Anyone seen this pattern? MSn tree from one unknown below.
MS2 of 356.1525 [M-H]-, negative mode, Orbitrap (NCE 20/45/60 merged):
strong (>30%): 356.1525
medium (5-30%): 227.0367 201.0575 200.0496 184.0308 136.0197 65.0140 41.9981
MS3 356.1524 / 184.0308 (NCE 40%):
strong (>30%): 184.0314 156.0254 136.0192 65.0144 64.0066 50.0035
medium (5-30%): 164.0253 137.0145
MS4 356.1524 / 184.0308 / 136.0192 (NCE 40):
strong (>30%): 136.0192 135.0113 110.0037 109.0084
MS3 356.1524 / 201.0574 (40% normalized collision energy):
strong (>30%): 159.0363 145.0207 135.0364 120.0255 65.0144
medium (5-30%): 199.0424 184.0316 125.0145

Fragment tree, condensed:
C18H19FN5O2-, minus C8H16N2O2 gives C10H3FN3-, minus FHN2 gives C10H2N-
C18H19FN5O2-, minus C8H13NO2 gives C10H6FN4-
Formula	C18H20FN5O2
Smiles	N#Cc1c(F)cccc1-n1ccc(NC(=O)N2CCC(CCO)CC2)n1
